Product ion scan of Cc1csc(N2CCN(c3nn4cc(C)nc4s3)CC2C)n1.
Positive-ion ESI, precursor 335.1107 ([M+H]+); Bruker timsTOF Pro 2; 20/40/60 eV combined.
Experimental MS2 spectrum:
335.1111(100)
223.1013(5)
195.0700(8)
181.0801(7)
181.0559(4)
180.0521(4)
167.0643(4)
153.0476(7)
141.0484(9)
140.0345(4)
139.0327(6)
127.0329(4)
114.0245(8)
113.0171(27)
86.0059(26)
CCS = 180.6
